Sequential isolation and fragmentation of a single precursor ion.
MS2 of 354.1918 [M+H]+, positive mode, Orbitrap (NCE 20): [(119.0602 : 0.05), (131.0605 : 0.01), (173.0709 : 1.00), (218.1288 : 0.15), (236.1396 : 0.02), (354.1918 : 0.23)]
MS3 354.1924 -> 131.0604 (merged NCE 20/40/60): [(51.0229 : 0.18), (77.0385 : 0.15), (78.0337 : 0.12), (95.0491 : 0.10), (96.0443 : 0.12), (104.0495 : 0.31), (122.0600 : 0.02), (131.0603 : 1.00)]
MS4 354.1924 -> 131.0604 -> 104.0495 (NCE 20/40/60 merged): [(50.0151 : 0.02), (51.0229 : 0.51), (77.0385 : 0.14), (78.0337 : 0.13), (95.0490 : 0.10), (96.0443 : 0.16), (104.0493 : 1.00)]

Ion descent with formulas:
C19H24N5O2+ -(C11H17N3O2)-> C8H7N2+ -(CHN)-> C7H6N+
1. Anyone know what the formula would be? C19H23N5O2
2. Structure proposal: O=C(CCn1ccc2cccnc21)NC1CC(Cn2cccn2)CC1O
